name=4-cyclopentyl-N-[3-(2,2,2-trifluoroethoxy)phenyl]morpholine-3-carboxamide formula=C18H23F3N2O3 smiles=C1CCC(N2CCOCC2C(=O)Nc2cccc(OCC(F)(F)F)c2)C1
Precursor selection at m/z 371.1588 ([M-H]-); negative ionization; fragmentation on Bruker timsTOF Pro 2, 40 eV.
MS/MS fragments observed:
134.0246 (100) [C7H4NO2-],
371.1601 (89) [C18H22F3N2O3-],
190.0484 (49) [C8H7F3NO-],
170.0417 (11) [C8H6F2NO-],
351.1535 (9) [C18H21F2N2O3-],
107.0372 (7) [C6H5NO-],
176.0157 (6) [C9H3FNO2-],
341.1491 (6) [C17H20F3N2O2-],
303.0965 (3) [C13H14F3N2O3-],
273.0869 (3) [C12H12F3N2O2-],
130.0294 (3) [C8H4NO-],
150.0916 (3) [C9H12NO-],
150.0345 (3),
218.0435 (2) [C9H7F3NO2-]
Collision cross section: 190.8
